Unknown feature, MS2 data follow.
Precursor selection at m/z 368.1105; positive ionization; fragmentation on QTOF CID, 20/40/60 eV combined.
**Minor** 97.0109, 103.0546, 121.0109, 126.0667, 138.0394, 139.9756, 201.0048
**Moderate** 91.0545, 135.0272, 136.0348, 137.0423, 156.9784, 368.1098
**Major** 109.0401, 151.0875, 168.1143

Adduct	[M+H]+
Formula	C16H21N3O3S2
Smiles	Cc1cc(C(=O)NC2CC(C)S(=O)(=O)c3sccc32)nn1C(C)C
